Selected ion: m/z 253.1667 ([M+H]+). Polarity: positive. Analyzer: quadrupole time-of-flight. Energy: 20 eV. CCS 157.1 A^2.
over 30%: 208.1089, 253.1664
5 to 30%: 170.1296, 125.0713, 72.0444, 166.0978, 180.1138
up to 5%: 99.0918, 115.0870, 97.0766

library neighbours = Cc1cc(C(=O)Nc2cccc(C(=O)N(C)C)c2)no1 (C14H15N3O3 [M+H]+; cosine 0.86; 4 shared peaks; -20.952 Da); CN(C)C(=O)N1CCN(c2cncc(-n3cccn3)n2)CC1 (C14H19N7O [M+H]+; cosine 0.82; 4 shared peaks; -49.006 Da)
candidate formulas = C12H20N4O2 (+3.2 ppm), C7H21ClN8 (+6.6 ppm), C11H24O6 (+8.5 ppm); 6 CHNOPSFCl formulas within 10 ppm
formula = C12H20N4O2
smiles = Cc1cc(CN2CCN(C(=O)N(C)C)CC2)no1
